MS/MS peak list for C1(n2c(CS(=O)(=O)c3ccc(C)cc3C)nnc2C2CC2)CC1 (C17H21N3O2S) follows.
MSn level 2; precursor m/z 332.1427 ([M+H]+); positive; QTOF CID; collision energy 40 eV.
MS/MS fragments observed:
m/z=97.063, I=0.07 / m/z=107.061, I=0.05 / m/z=109.064, I=0.05 / m/z=122.072, I=0.15 / m/z=134.072, I=0.25 / m/z=136.086, I=0.04 / m/z=148.088, I=1.00 / m/z=162.103, I=0.58
Ion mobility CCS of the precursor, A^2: 176.7
